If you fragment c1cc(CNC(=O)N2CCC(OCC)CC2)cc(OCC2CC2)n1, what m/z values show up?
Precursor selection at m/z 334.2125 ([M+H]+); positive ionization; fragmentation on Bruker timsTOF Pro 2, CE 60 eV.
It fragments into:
- s (over 30%): 151.0513 [C7H7N2O2+] / 133.0405 [C7H5N2O+] / 84.0811 [C5H10N+]
- m (5 to 30%): 109.0528 [C6H7NO+] / 90.0345 [C6H4N+] / 80.0495 [C5H6N+] / 105.0452 [C6H5N2+] / 67.0547 [C5H7+]
